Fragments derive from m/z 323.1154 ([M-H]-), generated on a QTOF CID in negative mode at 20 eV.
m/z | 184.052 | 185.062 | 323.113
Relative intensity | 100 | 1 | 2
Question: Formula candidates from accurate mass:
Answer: C10H16N10OS (-0.8 ppm), C17H16N4O3 (+1.3 ppm), C7H17ClF4N8 (+8.0 ppm); 51 CHNOPSFCl formulas within 10 ppm
Question: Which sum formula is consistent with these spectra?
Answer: C17H16N4O3
Question: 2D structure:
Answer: CCN1CC(c2nc(-c3cccc4ncc(O)cc34)no2)CC1=O
